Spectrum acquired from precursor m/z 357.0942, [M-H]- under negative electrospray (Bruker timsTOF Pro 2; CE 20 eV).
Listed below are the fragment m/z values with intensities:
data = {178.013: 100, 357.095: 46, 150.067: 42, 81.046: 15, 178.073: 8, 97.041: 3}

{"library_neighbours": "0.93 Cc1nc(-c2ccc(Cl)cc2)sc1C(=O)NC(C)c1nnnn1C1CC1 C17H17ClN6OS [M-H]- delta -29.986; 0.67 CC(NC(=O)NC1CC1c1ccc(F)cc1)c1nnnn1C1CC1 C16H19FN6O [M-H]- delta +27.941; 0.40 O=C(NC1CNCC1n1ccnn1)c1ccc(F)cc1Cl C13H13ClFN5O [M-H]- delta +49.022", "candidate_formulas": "C16H15FN6OS (+0.7 ppm), C8H19F4N4O5P (-4.0 ppm), C15H20ClFN4OS (-4.4 ppm), C17H16FN4O2P (+5.5 ppm); 114 CHNOPSFCl formulas within 10 ppm", "formula": "C16H15FN6OS", "rdbe": "12", "smiles": "CC(NC(=O)c1cnc(-c2ccccc2F)s1)c1nnnn1C1CC1"}
